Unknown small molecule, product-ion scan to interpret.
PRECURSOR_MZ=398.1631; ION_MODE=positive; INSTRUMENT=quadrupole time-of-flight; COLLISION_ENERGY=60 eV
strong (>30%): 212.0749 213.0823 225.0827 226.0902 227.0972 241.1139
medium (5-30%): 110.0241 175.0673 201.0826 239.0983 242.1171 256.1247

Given [M+H]+, one obtains M = 398.1631 - 1.0073 = 397.1558 Da.
Formula: C20H20FN5O3, +2.0 ppm, RDBE 13 (one of 110 candidates at 10 ppm).
Fragment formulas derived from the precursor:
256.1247 C15H15FN3+, loss of C5H6N2O3
241.1139 C15H14FN2+, loss of C5H7N3O3
227.0972 C14H12FN2+, loss of C6H9N3O3
225.0827 C14H10FN2+, loss of C6H11N3O3
213.0823 C13H10FN2+, loss of C7H11N3O3
201.0826 C12H10FN2+, loss of C8H11N3O3
110.0241 C5H4NO2+, loss of C15H17FN4O
Interpreted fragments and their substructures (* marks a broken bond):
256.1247 *N1CCC(c2nccc(-c3ccc(F)cc3)n2)CC1
241.1139 *CCC(CC*)c1nccc(-c2ccc(F)cc2)n1
Structure: O=C1CC(C(=O)N2CCC(c3nccc(-c4ccc(F)cc4)n3)CC2)NC(=O)N1 (C20H20FN5O3).
